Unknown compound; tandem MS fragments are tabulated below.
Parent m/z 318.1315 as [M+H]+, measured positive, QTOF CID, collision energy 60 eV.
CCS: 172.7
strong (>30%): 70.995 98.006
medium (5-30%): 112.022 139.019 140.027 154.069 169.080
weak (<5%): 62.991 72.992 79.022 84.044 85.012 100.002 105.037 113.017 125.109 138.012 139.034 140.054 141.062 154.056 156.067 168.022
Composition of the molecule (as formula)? C13H23N3O2S2. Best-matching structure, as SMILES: CC(CS(C)=O)NC(=O)NCc1csc(C(C)(C)C)n1. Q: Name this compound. 1-[(2-tert-butyl-1,3-thiazol-4-yl)methyl]-3-(1-methanesulfinylpropan-2-yl)urea.
